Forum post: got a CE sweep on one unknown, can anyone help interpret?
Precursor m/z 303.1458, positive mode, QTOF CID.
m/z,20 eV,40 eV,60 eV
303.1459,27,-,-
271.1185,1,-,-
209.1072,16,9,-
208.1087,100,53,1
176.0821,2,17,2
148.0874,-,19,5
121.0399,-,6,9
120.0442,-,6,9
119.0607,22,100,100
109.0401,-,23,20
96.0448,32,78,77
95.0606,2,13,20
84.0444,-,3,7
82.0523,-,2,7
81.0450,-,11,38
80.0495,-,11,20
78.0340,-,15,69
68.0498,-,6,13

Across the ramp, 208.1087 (C10H14N3O2+) is the base peak at the low end and 119.0607 (C7H7N2+) at the high end.
ADDUCT: [M+H]+
FRAGMENTS: 208.1087 C10H14N3O2+; 176.0821 C9H10N3O+; 148.0874 C8H10N3+; 119.0607 C7H7N2+; 96.0448 C5H6NO+; 95.0606 C5H7N2+; 81.0450 C4H5N2+; 80.0495 C5H6N+
FORMULA: C15H18N4O3
SMILES: COC1CC(c2ncc[nH]2)N(C(=O)COc2cccnc2)C1
